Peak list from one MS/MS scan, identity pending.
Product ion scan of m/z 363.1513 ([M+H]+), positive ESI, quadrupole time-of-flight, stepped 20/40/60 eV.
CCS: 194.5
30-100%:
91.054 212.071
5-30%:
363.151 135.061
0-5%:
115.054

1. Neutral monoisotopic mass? 362.1431
2. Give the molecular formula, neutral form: C22H19FN2O2
3. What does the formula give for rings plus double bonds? 14
4. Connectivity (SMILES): O=C(NC1CC1c1cccc(F)c1)c1cccn(Cc2ccccc2)c1=O
